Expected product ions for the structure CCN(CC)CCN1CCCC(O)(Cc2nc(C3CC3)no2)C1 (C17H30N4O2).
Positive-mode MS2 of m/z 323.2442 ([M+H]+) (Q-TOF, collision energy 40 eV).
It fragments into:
72.0812 / 5 C4H10N+, 96.0816 / 3 C6H10N+, 98.0966 / 3 C6H12N+, 100.1122 / 81 C6H14N+, 122.0604 / 7, 122.0962 / 6 C8H12N+, 126.0917 / 100 C7H12NO+, 140.1075 / 6 C8H14NO+, 150.0918 / 4 C9H12NO+, 204.1133 / 10 C11H14N3O+, 250.1551 / 39 C13H20N3O2+
Collision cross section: 177.2
